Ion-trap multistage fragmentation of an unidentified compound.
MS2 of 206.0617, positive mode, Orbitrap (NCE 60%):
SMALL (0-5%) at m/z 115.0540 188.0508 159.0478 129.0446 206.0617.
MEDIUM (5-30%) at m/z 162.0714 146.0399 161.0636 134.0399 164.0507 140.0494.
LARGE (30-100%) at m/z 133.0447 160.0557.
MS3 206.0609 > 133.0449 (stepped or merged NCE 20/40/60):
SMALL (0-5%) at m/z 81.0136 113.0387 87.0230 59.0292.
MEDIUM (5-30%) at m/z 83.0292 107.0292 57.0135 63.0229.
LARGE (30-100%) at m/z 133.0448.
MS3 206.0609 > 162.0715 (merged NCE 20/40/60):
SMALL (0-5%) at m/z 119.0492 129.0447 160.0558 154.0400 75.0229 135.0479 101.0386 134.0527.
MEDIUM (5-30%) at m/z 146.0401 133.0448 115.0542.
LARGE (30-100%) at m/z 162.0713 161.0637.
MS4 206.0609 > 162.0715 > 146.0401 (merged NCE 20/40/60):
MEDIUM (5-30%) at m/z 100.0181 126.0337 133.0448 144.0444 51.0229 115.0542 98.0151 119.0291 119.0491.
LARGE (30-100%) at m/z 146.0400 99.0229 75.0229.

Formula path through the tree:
C11H9FNO2+ -(CO2)-> C10H9FN+ -(CH4)-> C9H5FN+
{"adduct": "[M+H]+", "formula": "C11H8FNO2", "name": "7-fluoro-2-methylquinoline-3-carboxylic acid", "smiles": "Cc1nc2cc(F)ccc2cc1C(=O)O"}
